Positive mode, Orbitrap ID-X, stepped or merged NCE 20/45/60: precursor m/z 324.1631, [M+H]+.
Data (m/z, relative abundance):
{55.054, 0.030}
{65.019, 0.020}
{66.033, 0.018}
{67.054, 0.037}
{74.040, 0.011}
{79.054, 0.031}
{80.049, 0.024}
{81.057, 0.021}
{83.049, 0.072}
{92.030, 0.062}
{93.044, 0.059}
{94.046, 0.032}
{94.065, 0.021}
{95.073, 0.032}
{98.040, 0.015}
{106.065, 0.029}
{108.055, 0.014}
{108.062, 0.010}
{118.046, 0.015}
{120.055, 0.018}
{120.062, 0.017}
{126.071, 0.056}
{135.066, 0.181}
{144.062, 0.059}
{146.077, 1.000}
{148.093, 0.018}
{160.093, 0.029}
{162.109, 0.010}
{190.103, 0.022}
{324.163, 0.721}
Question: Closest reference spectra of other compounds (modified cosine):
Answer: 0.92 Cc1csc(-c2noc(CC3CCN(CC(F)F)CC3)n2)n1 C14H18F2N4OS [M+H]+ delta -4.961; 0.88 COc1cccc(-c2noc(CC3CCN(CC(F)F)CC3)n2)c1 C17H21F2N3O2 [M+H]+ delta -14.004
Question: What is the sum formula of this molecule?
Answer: C15H19F2N5O
Question: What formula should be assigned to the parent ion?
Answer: C15H20F2N5O+
Question: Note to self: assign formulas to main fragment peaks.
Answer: 146.077 C7H10F2N+, 135.066 C6H7N4+, 126.071 C7H9FN+, 93.044 C5H5N2+, 92.030 C3H4F2N+
Question: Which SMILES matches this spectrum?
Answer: Cc1cncnc1-c1noc(CC2CCN(CC(F)F)CC2)n1
